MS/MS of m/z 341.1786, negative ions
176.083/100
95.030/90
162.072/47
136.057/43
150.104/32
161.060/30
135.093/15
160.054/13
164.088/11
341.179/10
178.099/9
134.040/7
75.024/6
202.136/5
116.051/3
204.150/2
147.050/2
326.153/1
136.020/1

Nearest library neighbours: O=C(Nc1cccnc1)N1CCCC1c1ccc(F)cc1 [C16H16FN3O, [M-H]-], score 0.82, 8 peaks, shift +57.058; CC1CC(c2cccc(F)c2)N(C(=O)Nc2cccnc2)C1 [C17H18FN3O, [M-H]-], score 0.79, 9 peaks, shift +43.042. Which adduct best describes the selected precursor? [M-H]-. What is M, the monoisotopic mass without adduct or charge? 342.1856. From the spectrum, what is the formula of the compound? C19H23FN4O. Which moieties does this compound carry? urea; benzene ring; pyrrolidine; pyrimidine; aryl fluoride. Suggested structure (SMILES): CC(C)(C)c1ncc(NC(=O)N2CCCC2c2cccc(F)c2)cn1. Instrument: Bruker timsTOF Pro 2. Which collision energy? 40 eV. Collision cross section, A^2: 193.6.
